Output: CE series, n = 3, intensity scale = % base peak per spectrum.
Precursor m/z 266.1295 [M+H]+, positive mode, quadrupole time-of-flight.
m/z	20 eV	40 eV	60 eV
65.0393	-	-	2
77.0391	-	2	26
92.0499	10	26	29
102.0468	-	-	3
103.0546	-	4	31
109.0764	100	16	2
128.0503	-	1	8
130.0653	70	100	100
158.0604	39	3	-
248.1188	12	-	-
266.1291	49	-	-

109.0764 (C6H9N2+) rules the low-energy spectrum, and 130.0653 (C9H8N+) rules the high-energy one.
FRAGMENTS: 248.1188 C16H14N3+; 158.0604 C10H8NO+; 130.0653 C9H8N+; 109.0764 C6H9N2+; 92.0499 C6H6N+; 77.0391 C6H5+
FORMULA: C16H15N3O
SMILES: c1cccc2c(CC(=O)NCc3ccccn3)c[nH]c12
NAME: 2-(1H-indol-3-yl)-N-[(pyridin-2-yl)methyl]acetamide
